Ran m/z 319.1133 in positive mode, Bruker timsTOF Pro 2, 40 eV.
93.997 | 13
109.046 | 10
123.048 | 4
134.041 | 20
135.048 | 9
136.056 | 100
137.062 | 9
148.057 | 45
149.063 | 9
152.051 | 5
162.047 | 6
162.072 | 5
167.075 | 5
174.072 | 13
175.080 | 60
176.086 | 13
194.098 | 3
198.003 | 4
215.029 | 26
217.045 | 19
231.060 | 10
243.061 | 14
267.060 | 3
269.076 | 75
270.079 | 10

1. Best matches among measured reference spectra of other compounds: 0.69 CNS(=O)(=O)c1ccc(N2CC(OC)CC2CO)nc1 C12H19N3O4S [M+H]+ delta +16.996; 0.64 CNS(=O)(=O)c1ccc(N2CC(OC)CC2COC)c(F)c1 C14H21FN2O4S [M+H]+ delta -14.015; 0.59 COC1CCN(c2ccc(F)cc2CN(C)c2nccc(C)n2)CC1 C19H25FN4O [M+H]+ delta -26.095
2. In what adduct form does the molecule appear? [M+H]+
3. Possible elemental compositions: C13H19FN2O4S (+3.4 ppm), C11H23ClO8 (-6.7 ppm), C9H21F2N4O2PS (-9.6 ppm); 64 CHNOPSFCl formulas within 10 ppm
4. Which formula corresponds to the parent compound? C13H19FN2O4S
5. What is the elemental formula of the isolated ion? C13H20FN2O4S+
6. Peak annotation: 269.076 C12H14FN2O2S+; 215.029 C8H8FN2O2S+; 148.057 C9H7FN+; 136.056 C8H7FN+; 134.041 C8H5FN+
7. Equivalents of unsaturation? 5
8. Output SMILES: c1c(S(=O)(=O)NC)ccc(N2CC(OC)CC2CO)c1F
